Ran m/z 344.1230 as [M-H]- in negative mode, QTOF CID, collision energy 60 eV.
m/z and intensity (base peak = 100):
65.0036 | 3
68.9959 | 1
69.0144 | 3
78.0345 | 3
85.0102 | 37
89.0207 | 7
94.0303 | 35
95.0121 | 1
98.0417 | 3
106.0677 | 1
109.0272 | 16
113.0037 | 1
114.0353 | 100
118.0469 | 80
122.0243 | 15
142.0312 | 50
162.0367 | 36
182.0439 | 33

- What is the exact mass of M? 345.1300
- Give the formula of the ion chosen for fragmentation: C15H17F3N3O3-
- What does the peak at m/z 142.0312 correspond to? C6H5FNO2-
- Which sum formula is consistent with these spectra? C15H18F3N3O3
- functional_groups: carboxylic acid; urea; pyridine; pyrrolidine; trifluoromethyl
- Structure, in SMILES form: Cc1cc(C)c(CNC(=O)N2CC(C(=O)O)C(C(F)(F)F)C2)cn1
